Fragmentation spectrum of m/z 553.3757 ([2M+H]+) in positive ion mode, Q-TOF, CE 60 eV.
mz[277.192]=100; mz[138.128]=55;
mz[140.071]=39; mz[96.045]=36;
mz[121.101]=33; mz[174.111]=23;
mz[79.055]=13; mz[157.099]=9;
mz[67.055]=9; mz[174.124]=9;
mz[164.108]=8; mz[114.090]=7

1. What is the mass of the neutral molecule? 276.1838
2. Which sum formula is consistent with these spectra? C16H24N2O2
3. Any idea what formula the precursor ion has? C32H49N4O4+
4. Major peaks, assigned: 277.192 C16H25N2O2+, 140.071 C7H10NO2+, 138.128 C9H16N+
5. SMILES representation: O=C1CCC(CC(=O)NCC2CC3C=CC2CC3)CN1
